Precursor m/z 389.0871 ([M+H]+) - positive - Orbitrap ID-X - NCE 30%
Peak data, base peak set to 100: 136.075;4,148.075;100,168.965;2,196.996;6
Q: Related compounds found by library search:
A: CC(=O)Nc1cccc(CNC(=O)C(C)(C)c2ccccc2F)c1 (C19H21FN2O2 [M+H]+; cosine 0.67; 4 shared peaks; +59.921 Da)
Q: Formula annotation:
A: C19H21BrN2O2
Q: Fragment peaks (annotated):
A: 196.996 C9H10Br+, 148.075 C9H10NO+, 136.075 C8H10NO+
Q: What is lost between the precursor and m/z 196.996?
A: C10H12N2O2
Q: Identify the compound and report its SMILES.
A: CC(C)(C(=O)NCc1cc2c([nH]c1=O)CCC2)c1ccccc1Br
